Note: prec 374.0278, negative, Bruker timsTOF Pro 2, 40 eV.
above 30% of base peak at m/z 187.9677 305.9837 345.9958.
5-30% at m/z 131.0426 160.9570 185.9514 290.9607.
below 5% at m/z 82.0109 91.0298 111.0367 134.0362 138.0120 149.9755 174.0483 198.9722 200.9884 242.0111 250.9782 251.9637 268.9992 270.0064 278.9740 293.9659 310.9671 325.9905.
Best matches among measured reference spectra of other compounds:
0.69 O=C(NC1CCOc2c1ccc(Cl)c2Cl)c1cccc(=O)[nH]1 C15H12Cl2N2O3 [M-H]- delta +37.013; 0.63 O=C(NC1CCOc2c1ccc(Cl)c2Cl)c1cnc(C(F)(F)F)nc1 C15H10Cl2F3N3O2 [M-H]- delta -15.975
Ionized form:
[M-H]-
Anyone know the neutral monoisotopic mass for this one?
375.0353
Formulas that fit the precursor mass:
C15H13Cl2F2N3O2 (-0.6 ppm), C8H14F4NO9P (+2.3 ppm), C21H11Cl2N3 (+5.5 ppm); 158 CHNOPSFCl formulas within 10 ppm
Elemental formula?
C15H13Cl2F2N3O2
Which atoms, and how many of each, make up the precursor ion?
C15H12Cl2F2N3O2-
MS2 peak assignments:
345.9958 C13H8Cl2F2N3O2-; 305.9837 C13H6Cl2N3O2-; 187.9677 C7H4Cl2NO-
Top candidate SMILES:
N(C(=O)c1cnn(C)c1C(F)F)C1CCOc2c1ccc(Cl)c2Cl
Which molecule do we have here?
N-(7,8-dichloro-3,4-dihydro-2H-1-benzopyran-4-yl)-5-(difluoromethyl)-1-methyl-1H-pyrazole-4-carboxamide
